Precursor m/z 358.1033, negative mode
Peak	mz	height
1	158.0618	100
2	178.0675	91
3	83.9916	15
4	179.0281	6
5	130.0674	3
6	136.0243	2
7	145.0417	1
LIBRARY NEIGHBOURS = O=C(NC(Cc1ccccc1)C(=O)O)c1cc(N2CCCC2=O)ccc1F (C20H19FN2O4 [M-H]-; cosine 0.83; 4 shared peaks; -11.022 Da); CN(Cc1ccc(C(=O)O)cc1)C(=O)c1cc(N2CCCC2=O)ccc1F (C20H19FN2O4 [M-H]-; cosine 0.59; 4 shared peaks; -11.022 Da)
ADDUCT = [M-H]-
FORMULA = C18H18FN3O2S
FRAGMENTS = 179.0281 C8H7N2OS-, 178.0675 C10H9FNO-, 83.9916 C3H2NS-
GROUPS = amide; lactam; benzene ring; thiazole; aryl fluoride
SMILES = c1c(N2CCCC2=O)ccc(F)c1C(=O)NC(c1nccs1)C1CC1
INSTRUMENT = Bruker timsTOF Pro 2
COLLISION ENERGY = 40 eV
CCS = 189.2
